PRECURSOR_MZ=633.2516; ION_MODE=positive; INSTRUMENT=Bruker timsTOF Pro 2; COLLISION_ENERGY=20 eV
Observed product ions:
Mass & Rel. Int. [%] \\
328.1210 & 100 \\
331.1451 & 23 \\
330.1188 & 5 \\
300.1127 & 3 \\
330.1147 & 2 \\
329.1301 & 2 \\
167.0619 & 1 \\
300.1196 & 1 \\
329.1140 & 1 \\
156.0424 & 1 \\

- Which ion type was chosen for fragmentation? [2M+Na]+
- Proposed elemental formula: C14H19N5OS
- Anyone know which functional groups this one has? amide; thioether; benzene ring
- Tentative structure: Cc1cccc(C)c1-n1nnnc1SC(C)C(=O)N(C)C
